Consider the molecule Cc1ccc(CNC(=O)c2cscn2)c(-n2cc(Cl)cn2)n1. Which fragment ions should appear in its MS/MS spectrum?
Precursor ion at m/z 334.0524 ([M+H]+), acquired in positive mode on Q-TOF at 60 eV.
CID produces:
peak_mz=89.039 | I=15 | ion=C7H5+; peak_mz=116.050 | I=50
peak_mz=118.053 | I=7 | ion=C7H6N2+; peak_mz=129.045 | I=8 | ion=C8H5N2+
peak_mz=131.061 | I=12 | ion=C8H7N2+; peak_mz=132.069 | I=15 | ion=C8H8N2+
peak_mz=142.053 | I=13 | ion=C9H6N2+; peak_mz=143.061 | I=47 | ion=C9H7N2+
peak_mz=145.076 | I=18; peak_mz=156.056 | I=11 | ion=C9H6N3+
peak_mz=169.064 | I=6; peak_mz=170.072 | I=100 | ion=C10H8N3+
peak_mz=179.038 | I=25; peak_mz=205.041 | I=7
peak_mz=206.048 | I=8 | ion=C10H9ClN3+
